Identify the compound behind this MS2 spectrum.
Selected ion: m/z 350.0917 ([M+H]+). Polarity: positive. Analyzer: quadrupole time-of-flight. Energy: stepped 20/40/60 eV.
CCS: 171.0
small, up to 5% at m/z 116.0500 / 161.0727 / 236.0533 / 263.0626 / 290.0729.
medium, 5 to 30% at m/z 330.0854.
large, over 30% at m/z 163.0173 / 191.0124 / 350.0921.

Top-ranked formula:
C17H11F4N3O
In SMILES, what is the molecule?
c1cc(NC(=O)c2ccc(F)cc2C(F)(F)F)n(-c2ccccc2)n1
